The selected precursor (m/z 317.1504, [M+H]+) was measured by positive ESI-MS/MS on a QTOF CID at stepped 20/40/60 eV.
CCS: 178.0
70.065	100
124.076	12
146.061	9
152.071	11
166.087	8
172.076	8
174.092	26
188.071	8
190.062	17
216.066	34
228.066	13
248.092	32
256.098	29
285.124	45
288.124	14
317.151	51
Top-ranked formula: C17H20N2O4. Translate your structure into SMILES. COC(=O)c1ccc(C)c(NC(=O)C2CC(=O)N(C3CC3)C2)c1. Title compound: methyl 3-(1-cyclopropyl-5-oxopyrrolidine-3-amido)-4-methylbenzoate.
